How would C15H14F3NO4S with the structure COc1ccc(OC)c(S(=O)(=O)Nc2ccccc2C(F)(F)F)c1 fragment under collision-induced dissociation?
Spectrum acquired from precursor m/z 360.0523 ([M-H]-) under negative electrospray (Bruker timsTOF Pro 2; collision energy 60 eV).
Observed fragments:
mz,intensity,formula
150.036,100,
160.038,88,C7H5F3N-
178.029,82,
226.031,75,
90.035,63,C6H4N-
88.001,37,
238.048,31,
206.024,29,
184.037,25,
265.034,25,
245.029,19,
95.016,18,
198.035,15,
266.043,14,
120.027,7,
197.028,7,
CCS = 170.8
